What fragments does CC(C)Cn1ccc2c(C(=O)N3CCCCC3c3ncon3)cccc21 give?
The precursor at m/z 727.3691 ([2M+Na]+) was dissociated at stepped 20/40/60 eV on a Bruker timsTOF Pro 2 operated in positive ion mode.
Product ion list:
177.0757 (2), 179.0811 (2), 200.1077 (37, C13H14NO+), 375.1797 (100, C20H24N4NaO2+), 727.3656 (4)
